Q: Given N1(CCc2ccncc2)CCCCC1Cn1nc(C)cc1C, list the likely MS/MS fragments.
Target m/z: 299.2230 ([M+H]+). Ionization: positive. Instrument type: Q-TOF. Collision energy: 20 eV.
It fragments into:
STRONG, above 30% of base peak	206.1640
MEDIUM, 5-30%	111.1022, 194.1657, 207.1583
WEAK, below 5%	106.0649, 110.0974
